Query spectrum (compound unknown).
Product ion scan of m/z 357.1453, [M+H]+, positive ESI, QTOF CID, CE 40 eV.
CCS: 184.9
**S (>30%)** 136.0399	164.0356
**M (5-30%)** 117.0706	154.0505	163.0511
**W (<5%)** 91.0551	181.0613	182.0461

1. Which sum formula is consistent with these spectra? C19H20N2O5
2. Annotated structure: C(CC(=O)O)C(Cc1ccccc1)NC(=O)c1cc2c(cn1)OCCO2
